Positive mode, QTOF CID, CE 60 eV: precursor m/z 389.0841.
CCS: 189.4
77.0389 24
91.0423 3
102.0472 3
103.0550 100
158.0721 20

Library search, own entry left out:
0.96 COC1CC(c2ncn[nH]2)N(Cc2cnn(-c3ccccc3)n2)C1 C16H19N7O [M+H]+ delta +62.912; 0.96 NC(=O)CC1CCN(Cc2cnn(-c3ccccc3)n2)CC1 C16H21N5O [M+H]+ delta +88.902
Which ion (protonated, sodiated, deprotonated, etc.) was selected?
[M+H]+
Proposed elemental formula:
C18H17ClN4O2S
Fragmentation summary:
158.0721 C9H8N3+, 103.0550 C8H7+, 77.0389 C6H5+
Identify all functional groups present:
sulfone; tertiary amine; benzene ring; aryl chloride
Compound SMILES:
CN(Cc1cnn(-c2ccccc2)n1)C1CS(=O)(=O)c2ccc(Cl)cc21
